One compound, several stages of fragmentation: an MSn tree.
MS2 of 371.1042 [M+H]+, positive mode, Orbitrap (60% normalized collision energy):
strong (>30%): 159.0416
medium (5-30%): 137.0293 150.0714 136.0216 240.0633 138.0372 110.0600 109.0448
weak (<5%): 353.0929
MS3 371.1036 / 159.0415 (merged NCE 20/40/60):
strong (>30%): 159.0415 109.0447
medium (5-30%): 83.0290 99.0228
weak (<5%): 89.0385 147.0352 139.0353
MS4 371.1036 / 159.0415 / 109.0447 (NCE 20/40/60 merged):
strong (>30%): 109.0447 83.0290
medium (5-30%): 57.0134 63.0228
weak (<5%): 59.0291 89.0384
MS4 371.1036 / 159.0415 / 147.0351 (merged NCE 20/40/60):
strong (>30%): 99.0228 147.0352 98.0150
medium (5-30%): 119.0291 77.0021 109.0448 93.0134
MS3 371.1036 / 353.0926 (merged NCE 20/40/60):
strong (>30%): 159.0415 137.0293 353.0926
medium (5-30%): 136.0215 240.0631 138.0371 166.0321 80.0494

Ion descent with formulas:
C17H18F3N2O2S+, minus C9H12N2O2S gives C8H6F3+, minus CF2 gives C7H6F+
C17H18F3N2O2S+, minus H2O gives C17H16F3N2OS+
{"formula": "C17H17F3N2O2S", "smiles": "CN(Cc1ccccc1C(F)(F)F)C(=O)c1cnc(C2CCCO2)s1"}
